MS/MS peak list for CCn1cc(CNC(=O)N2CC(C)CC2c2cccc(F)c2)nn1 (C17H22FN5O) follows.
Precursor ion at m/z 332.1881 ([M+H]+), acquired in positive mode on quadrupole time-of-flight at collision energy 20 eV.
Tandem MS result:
(82.0659,5%) <C5H8N+>, (127.0983,6%) <C5H11N4+>, (153.0775,74%) <C6H9N4O+>, (163.0922,26%) <C11H12F+>, (180.1187,100%) <C11H15FN+>, (206.0981,26%) <C12H13FNO+>, (223.1246,6%) <C12H16FN2O+>, (332.1887,22%) <C17H23FN5O+>
